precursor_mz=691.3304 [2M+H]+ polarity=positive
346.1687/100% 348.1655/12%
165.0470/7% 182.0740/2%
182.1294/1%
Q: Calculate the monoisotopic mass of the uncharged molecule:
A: 345.1608
Q: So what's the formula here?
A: C19H24ClN3O
Q: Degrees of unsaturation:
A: 9
Q: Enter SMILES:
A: N#CC1CCC(CNC(=O)NC2CC(c3ccc(Cl)cc3)C2)CC1
Q: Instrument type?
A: Bruker timsTOF Pro 2
Q: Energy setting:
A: 40 eV
Q: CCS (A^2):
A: 279.6
